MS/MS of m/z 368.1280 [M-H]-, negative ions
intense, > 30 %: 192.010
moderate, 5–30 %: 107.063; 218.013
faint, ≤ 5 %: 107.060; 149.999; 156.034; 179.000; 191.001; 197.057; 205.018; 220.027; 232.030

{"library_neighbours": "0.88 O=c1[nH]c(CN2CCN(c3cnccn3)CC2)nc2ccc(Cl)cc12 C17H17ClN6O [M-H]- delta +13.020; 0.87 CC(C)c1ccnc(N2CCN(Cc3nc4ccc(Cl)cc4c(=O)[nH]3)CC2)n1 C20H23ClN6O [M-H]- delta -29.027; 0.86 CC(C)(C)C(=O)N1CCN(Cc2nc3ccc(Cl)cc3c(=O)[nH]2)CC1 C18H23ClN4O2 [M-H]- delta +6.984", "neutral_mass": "369.1356", "formula": "C19H20ClN5O", "fragments": "218.013 C10H5ClN3O-, 191.001 C9H4ClN2O-, 107.060 C6H7N2-", "groups": "tertiary amine, benzene ring, pyridine, piperazine, pyrimidine, aryl chloride", "smiles": "Cc1ccnc(N2CCN(Cc3nc4ccc(Cl)cc4c(=O)[nH]3)CC2)c1", "instrument": "Bruker timsTOF Pro 2", "collision_energy": "60 eV", "ccs": "197.6"}
